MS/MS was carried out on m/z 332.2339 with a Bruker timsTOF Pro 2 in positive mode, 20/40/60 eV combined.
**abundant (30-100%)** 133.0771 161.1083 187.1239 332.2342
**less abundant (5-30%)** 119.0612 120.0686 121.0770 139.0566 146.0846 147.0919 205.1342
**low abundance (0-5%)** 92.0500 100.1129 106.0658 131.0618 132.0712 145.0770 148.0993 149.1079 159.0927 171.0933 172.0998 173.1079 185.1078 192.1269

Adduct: [M+H]+
Neutral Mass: 331.2260
Precursor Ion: C19H30N3O2+
Fragments: 205.1342 C12H17N2O+, 187.1239 C12H15N2+, 161.1083 C10H13N2+, 133.0771 C8H9N2+, 119.0612 C7H7N2+
Formula: C19H29N3O2
Rdbe: 7
Groups: amide, alcohol, aniline nitrogen, benzene ring, piperidine
Smiles: CC1CCCN(C(=O)CNc2ccccc2N2CCC(O)CC2)C1
